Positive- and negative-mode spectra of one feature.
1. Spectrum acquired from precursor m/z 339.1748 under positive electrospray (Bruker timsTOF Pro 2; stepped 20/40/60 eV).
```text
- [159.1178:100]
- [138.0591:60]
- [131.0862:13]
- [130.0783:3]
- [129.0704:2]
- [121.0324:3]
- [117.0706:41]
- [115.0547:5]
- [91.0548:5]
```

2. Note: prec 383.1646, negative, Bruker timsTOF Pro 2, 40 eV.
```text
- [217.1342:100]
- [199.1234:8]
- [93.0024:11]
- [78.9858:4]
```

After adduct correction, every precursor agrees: 338.1675 from 339.1748 as [M+H]+; 338.1664 from 383.1646 as [M+HCOO]-.
1. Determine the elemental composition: C17H26N2O3S
2. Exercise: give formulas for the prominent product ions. from the [M+HCOO]- precursor, 217.1342 C13H17N2O-; 199.1234 C13H15N2-; 93.0024 C2H5O2S-; 78.9858 CH3O2S-
3. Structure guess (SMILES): CCS(=O)(=O)CCNC(=O)NC(C)c1ccc2c(c1)CCCC2
